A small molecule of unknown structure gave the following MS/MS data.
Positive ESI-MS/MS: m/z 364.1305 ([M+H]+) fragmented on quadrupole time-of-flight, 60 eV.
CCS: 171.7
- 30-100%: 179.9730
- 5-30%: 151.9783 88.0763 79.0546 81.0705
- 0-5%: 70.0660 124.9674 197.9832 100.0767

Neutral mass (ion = [M+H]+): 364.1305 - 1.0073 = 363.1232 Da.
10 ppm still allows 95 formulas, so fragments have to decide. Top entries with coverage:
C14H23Cl2N5O2 +0.9 ppm, 100%
C15H20F3N3O2S +1.1 ppm, 100%
C10H18FN9O3S -1.4 ppm, 100%
C13H17N9O2S +1.7 ppm, 100%
Coverage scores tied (C15H20F3N3O2S, C14H23Cl2N5O2); formula set to C15H20F3N3O2S (+1.1 ppm, RDBE 6).
What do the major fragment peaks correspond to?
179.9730 C5HF3NOS+, loss of C10H20N2O
151.9783 C4HF3NS+, loss of C11H20N2O2
88.0763 C4H10NO+, loss of C11H11F3N2OS
81.0705 C6H9+, loss of C9H12F3N3O2S
79.0546 C6H7+, loss of C9H14F3N3O2S
70.0660 C4H8N+, loss of C11H13F3N2O2S
Fragment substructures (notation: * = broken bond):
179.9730 *C(=O)c1ncsc1C(F)(F)F
151.9783 *c1ncsc1C(F)(F)F
88.0763 *N1CCOCC1
Answer: 4-{4-methyl-1-[5-(trifluoromethyl)-1,3-thiazole-4-carbonyl]piperidin-4-yl}morpholine; C15H20F3N3O2S; CC1(N2CCOCC2)CCN(C(=O)c2ncsc2C(F)(F)F)CC1
